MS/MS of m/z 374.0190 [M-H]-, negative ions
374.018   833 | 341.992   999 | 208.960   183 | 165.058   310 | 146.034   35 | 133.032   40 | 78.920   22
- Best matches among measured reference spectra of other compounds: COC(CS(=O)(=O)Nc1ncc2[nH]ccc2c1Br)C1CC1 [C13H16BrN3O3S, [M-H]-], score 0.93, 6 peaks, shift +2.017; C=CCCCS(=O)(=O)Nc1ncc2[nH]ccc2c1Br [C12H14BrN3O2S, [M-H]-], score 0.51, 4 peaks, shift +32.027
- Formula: C13H18BrN3O3S
- Assign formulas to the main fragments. 341.992 C12H13BrN3O2S-, 165.058 C6H13O3S-, 133.032 C5H9O2S-
- What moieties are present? methoxy; sulfonamide; pyridine; aryl bromide
- Structure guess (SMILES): c12cc[nH]c1cnc(NS(=O)(=O)CC(OC)C(C)C)c2Br
- Instrument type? Bruker timsTOF Pro 2
- Energy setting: 20 eV
- Collision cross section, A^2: 172.2
